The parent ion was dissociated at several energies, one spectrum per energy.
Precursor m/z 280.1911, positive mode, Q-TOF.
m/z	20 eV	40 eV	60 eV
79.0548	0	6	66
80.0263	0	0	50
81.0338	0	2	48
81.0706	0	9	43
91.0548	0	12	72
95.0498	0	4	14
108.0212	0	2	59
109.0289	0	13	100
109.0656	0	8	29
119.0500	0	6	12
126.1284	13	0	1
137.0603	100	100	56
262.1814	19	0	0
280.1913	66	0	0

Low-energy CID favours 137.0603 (C8H9O2+), whereas high-energy CID favours 109.0289 (C6H5O2+).
Precursor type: [M+H]+
Assigned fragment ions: 262.1814 C16H24NO2+, 137.0603 C8H9O2+, 126.1284 C8H16N+, 119.0500 C8H7O+, 109.0656 C7H9O+, 109.0289 C6H5O2+, 108.0212 C6H4O2+, 95.0498 C6H7O+
Determine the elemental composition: C16H25NO3
What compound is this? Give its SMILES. CCCc1occc1C(=O)N1CCC(O)CC(C)(C)C1
